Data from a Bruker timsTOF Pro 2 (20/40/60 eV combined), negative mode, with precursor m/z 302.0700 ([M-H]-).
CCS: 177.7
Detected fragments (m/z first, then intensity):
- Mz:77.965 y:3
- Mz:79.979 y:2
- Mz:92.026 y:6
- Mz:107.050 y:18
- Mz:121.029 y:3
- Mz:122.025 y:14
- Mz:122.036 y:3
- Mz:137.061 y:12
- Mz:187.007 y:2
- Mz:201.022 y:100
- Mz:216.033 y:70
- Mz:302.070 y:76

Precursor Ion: C12H16NO6S-
Fragments: 216.033 C8H10NO4S-; 201.022 C8H9O4S-; 137.061 C8H9O2-; 107.050 C7H7O-; 92.026 C6H4O-
Formula: C12H17NO6S
Rdbe: 5
Groups: carboxylic acid; methoxy; sulfonamide; benzene ring
Smiles: S(=O)(=O)(NC(CC)C(=O)O)c1ccc(OC)cc1OC
Name: (2R)-2-(2,4-dimethoxybenzenesulfonamido)butanoic acid
